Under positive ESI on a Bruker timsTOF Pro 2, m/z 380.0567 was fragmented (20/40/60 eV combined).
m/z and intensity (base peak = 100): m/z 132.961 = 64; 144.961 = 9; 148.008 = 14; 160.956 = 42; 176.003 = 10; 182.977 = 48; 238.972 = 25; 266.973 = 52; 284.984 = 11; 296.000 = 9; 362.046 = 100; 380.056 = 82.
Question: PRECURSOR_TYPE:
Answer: [M+H]+
Question: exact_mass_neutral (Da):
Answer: 379.0490
Question: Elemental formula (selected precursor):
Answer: C17H16Cl2N3O3+
Question: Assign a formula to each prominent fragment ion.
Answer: 362.046 C17H14Cl2N3O2+, 266.973 C11H5Cl2N2O2+, 160.956 C6H3Cl2O+, 144.961 C6H3Cl2+, 132.961 C5H3Cl2+
Question: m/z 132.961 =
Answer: C5H3Cl2+
Question: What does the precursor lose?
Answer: H2O (water) to 362.046
Question: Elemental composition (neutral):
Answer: C17H15Cl2N3O3
Question: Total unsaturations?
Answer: 11
Question: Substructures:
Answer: amide, alcohol, benzene ring, aryl chloride
Question: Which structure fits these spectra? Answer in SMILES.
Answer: O=C(c1ccc(Oc2cccc(Cl)c2Cl)nn1)N1CC(O)(C2CC2)C1
